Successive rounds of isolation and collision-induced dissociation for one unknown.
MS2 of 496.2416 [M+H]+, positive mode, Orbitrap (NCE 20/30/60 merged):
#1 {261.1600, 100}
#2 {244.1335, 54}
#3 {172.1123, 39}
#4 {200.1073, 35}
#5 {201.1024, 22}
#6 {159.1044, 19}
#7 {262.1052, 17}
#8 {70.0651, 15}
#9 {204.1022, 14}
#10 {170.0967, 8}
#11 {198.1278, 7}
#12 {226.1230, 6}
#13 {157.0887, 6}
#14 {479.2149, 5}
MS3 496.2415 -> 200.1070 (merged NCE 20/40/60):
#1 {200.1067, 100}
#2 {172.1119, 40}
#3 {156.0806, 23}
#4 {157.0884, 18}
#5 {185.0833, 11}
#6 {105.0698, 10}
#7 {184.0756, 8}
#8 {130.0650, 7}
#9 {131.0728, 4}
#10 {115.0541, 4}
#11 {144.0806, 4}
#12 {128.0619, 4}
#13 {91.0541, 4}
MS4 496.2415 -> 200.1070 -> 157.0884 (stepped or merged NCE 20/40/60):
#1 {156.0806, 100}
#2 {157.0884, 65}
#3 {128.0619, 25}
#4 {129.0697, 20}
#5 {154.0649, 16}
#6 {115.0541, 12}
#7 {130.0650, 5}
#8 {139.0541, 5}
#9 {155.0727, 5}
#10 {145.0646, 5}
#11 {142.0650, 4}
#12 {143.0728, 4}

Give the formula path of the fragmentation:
C25H33F3N3O4+ -(C12H19F3N2O3)-> C13H14NO+ -(C2H3O)-> C11H11N+
formula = C25H32F3N3O4
smiles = C(F)(F)(F)COc1ccccc1OCCNC(C)Cc1cc2c(c(C(N)=O)c1)N(CCCO)CC2
name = Silodosin
